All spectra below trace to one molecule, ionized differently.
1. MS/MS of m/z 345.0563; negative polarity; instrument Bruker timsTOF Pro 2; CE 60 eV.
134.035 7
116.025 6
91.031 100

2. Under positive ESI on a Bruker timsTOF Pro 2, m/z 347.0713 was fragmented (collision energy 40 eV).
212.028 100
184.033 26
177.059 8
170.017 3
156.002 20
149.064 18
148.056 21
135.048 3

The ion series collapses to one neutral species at 346.0636 from 345.0563 as [M-H]-, 346.0640 from 347.0713 as [M+H]+.
{"formula": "C16H12ClFN4O2", "fragments": "from the [M-H]- precursor, 134.035 C6H4N3O-; 116.025 C6H2N3-; 91.031 C5H3N2-", "smiles": "N#Cc1c[nH]c(C(=O)NC2CC(=O)N(c3ccc(Cl)c(F)c3)C2)c1", "name": "N-[1-(4-chloro-3-fluorophenyl)-5-oxopyrrolidin-3-yl]-4-cyano-1H-pyrrole-2-carboxamide"}
